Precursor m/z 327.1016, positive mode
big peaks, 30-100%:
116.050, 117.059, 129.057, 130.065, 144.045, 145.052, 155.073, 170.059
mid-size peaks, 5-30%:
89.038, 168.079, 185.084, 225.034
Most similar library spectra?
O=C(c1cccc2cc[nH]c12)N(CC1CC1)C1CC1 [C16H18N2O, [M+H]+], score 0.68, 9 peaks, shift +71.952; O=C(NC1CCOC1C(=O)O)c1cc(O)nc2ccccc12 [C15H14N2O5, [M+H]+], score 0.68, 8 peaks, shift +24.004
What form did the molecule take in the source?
[M+H]+
Possible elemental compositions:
C14H18N2O5S (+2.1 ppm), C16H19ClO5 (+6.8 ppm), C12H12F6N4 (-7.0 ppm), C12H17F3N2O3S (+9.6 ppm); 76 CHNOPSFCl formulas within 10 ppm
Give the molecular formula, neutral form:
C14H18N2O5S
Formula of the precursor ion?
C14H19N2O5S+
Q: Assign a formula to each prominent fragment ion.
170.059 C11H8NO+, 168.079 C12H10N+, 145.052 C9H7NO+, 144.045 C9H6NO+, 130.065 C9H8N+, 129.057 C9H7N+, 117.059 C8H7N+, 116.050 C8H6N+
Contained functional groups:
carboxylic acid, aniline nitrogen, sulfonamide, benzene ring, morpholine
Suggested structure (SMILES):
O1CCN(c2ccc(S(N)(=O)=O)cc2C(=O)O)CC1C1CC1
MS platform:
Bruker timsTOF Pro 2
Which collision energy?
60 eV
Collision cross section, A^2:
177.1
